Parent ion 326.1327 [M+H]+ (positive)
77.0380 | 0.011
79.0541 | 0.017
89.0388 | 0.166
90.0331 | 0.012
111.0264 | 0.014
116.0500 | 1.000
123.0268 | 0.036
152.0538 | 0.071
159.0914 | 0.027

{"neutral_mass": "325.1249", "candidate_formulas": "C18H19N3OS (+1.7 ppm), C13H14F3N7 (-2.6 ppm), C15H23N3OS2 (-8.7 ppm), C8H14F3N9O2 (+9.7 ppm); 46 CHNOPSFCl formulas within 10 ppm", "formula": "C18H19N3OS", "fragments": "152.0538 C8H10NS+; 116.0500 C8H6N+; 89.0388 C7H5+", "rdbe": "11", "smiles": "CN(Cc1cccc(C#N)c1)C(=O)CN1CCc2sccc2C1", "instrument": "Bruker timsTOF Pro 2", "collision_energy": "60 eV", "ccs": "182.5"}
